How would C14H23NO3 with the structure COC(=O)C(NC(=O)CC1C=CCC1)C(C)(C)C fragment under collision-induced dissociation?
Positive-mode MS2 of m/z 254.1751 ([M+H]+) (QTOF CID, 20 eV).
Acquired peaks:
67.0542 9
81.0699 4
86.0966 61
109.0652 2
138.0917 3
144.1021 4
146.1183 62
194.1546 52
222.1496 7
254.1756 100
CCS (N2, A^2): 159.8
